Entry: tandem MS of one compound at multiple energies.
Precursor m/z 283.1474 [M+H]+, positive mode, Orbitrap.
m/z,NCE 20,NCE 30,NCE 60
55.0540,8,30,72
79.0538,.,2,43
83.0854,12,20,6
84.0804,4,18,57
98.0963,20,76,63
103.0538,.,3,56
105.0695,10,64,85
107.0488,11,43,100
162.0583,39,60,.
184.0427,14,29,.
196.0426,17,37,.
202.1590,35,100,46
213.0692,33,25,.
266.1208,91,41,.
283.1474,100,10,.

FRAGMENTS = 266.1208 C14H20NO2S+, 213.0692 C9H13N2O2S+, 196.0426 C9H10NO2S+, 184.0427 C8H10NO2S+, 162.0583 C6H12NO2S+, 105.0695 C8H9+, 103.0538 C8H7+, 98.0963 C6H12N+
FORMULA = C14H22N2O2S
SMILES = CC1CCCCN1S(=O)(=O)c1ccc(CCN)cc1
